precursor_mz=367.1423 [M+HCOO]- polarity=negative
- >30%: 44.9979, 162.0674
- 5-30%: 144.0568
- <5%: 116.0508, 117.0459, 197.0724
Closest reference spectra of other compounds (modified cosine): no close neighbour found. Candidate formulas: C11H18N10S (+1.4 ppm), C11H23F4N2O2P (+2.4 ppm), C10H20ClFN8O (+2.6 ppm), C18H18N4O2 (+3.5 ppm), C18H26OS2 (+4.9 ppm); 20 CHNOPSFCl formulas within 5 ppm. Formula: C18H18N4O2. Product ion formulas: 162.0674 C8H8N3O-, 144.0568 C8H6N3-, 117.0459 C7H5N2-. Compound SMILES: O=C(NCCc1ccccc1)NCc1nccnc1-c1ccoc1. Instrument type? Orbitrap ID-X. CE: NCE 60%.
